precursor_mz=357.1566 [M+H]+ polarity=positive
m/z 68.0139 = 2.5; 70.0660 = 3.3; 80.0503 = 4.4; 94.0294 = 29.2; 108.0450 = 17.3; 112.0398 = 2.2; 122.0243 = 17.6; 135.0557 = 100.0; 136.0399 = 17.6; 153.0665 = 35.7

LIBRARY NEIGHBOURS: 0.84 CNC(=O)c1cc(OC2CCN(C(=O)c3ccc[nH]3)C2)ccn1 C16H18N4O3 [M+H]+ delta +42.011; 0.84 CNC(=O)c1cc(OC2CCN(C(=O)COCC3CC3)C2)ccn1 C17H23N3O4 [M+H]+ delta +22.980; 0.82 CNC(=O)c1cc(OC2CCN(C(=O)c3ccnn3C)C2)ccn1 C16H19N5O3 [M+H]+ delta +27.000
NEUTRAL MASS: 356.1485
CANDIDATE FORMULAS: C10H22ClFN8O3 (+1.6 ppm), C18H20N4O4 (+2.4 ppm), C18H21ClN6 (-6.5 ppm), C11H25FN6O2S2 (+8.1 ppm), C11H25N4O7P (+9.1 ppm); 68 CHNOPSFCl formulas within 10 ppm
FORMULA: C18H20N4O4
FRAGMENTS: 153.0665 C7H9N2O2+, 136.0399 C7H6NO2+, 135.0557 C7H7N2O+, 122.0243 C6H4NO2+, 108.0450 C6H6NO+, 94.0294 C5H4NO+, 80.0503 C5H6N+, 70.0660 C4H8N+
DIAGNOSTIC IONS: 70.0660 = pyrrolinium (proline/pyrrolidine immonium)
SMILES: CNC(=O)c1cc(OC2CCN(C(=O)c3conc3C3CC3)C2)ccn1
INSTRUMENT: Bruker timsTOF Pro 2
COLLISION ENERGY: 40 eV
CCS: 182.6
